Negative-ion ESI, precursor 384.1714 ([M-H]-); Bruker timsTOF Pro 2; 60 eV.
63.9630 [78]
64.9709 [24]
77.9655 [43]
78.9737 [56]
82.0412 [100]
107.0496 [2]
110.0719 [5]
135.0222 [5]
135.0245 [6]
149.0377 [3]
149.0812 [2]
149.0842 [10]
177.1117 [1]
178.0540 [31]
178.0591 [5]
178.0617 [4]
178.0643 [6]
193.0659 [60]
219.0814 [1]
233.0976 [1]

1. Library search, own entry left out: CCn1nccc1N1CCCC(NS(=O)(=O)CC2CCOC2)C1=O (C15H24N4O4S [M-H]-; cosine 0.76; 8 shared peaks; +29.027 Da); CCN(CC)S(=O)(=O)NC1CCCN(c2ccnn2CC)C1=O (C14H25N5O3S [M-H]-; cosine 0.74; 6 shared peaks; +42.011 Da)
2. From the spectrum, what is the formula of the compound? C16H27N5O4S
3. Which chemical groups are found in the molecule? lactam, sulfonamide, morpholine, pyrazole
4. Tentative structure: CCn1nccc1N1CCCC(NS(=O)(=O)N2CC(C)OC(C)C2)C1=O
